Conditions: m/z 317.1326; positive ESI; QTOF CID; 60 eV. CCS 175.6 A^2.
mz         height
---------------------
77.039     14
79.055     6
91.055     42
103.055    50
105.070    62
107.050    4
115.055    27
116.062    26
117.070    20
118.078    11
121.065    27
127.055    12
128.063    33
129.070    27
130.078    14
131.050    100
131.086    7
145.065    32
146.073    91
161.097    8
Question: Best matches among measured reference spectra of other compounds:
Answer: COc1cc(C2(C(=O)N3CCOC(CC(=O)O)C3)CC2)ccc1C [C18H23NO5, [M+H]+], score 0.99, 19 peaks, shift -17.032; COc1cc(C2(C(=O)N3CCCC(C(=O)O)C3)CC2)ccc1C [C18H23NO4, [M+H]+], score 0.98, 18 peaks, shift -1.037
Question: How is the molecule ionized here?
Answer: [M+H]+
Question: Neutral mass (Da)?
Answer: 316.1245
Question: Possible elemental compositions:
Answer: C9H22ClFN6OS (+1.5 ppm), C15H14F2N6 (+1.7 ppm), C17H20N2O2S (+2.5 ppm), C9H16F4N6O2 (-5.6 ppm), C14H16N6O3 (-9.7 ppm); 53 CHNOPSFCl formulas within 10 ppm
Question: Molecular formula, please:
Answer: C17H20N2O2S
Question: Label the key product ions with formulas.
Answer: 146.073 C10H10O+, 131.050 C9H7O+, 105.070 C8H9+
Question: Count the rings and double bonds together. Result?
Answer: 9
Question: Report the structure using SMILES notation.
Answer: COc1cc(C2(C(=O)N(C)Cc3cscn3)CC2)ccc1C
